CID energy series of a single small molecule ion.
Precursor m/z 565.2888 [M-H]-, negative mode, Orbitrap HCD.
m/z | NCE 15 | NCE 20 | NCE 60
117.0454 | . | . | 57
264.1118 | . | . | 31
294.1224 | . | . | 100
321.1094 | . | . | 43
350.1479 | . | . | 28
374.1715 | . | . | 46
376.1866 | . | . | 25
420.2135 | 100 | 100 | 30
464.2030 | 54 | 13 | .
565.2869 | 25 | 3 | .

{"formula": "C28H38N8O5", "smiles": "CC1CN(C(=O)Nc2ccc(-c3nc(N4CCOCC4)c4cnn(CCCCCCC(=O)NO)c4n3)cc2)CCO1", "name": "HDACs/mTOR Inhibitor 1"}
